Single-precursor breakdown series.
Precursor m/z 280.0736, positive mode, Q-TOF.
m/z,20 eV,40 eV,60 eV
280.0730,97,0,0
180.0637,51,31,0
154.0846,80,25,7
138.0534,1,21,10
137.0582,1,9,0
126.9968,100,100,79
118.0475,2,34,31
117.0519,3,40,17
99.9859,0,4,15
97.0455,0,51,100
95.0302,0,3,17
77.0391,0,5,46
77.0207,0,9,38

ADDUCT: [M+H]+
FORMULA: C10H12F3N3OS
NAME: N-(1,3-thiazol-2-yl)-4-(trifluoromethyl)piperidine-1-carboxamide
SMILES: C(=O)(Nc1nccs1)N1CCC(C(F)(F)F)CC1
